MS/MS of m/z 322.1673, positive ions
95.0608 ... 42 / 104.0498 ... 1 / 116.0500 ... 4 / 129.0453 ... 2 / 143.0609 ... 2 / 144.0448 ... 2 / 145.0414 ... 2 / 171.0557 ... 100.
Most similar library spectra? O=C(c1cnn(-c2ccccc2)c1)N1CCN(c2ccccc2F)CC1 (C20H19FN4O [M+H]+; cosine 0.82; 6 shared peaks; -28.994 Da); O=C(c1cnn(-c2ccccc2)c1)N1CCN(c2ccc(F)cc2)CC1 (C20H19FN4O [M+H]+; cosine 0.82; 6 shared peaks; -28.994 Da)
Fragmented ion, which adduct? [M+H]+
MolecularFormula: C18H19N5O
What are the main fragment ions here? 171.0557 C10H7N2O+; 95.0608 C5H7N2+
Tentative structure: Cn1ccnc1CN(C(=O)c1cnn(-c2ccccc2)c1)C1CC1
Instrument: Bruker timsTOF Pro 2
Which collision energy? 40 eV
CCS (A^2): 181.1
